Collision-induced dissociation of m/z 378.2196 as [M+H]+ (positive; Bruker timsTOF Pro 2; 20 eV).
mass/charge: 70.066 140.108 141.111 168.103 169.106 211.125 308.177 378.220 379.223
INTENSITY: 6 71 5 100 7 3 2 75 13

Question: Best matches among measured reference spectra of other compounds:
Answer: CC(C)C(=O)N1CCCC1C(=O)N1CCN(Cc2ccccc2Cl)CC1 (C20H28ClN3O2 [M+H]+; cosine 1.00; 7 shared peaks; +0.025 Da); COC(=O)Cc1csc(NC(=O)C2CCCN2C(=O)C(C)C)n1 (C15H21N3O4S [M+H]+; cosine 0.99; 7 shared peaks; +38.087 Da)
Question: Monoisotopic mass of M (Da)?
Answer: 377.2115
Question: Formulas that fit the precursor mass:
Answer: C20H28FN3O3 (+2.3 ppm), C17H33Cl2N5 (+2.7 ppm), C17H29F6NO (-8.0 ppm), C19H36ClNO2S (-8.5 ppm); 43 CHNOPSFCl formulas within 10 ppm
Question: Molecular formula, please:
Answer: C20H28FN3O3
Question: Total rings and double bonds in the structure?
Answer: 8
Question: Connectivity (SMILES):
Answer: CC(C)C(=O)N1CCCC1C(=O)N1CCN(c2ccc(F)cc2OC)CC1
